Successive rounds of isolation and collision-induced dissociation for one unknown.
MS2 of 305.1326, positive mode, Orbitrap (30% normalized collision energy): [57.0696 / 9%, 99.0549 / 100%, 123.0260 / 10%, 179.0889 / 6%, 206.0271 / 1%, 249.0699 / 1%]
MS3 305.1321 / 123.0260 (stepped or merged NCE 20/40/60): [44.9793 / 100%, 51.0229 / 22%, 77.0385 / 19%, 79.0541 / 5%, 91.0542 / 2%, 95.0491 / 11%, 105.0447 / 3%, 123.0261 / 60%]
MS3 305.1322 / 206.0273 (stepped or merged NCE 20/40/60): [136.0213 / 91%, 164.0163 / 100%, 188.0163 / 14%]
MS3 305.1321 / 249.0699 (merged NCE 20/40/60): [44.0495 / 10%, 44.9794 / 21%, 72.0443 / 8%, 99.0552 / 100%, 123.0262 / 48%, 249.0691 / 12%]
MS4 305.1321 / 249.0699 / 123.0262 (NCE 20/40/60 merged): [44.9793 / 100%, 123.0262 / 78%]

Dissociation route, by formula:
C16H21N2O2S+, minus C9H14N2O2 gives C7H7S+
C16H21N2O2S+, minus C4H8 gives C12H13N2O2S+, minus C5H6N2O2 gives C7H7S+
{"adduct": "[M+H]+", "formula": "C16H20N2O2S", "name": "2-[(4-tert-butylphenyl)sulfanyl]-N-(5-methyl-3-isoxazolyl)acetamide", "smiles": "Cc1cc(NC(=O)CSc2ccc(C(C)(C)C)cc2)no1"}
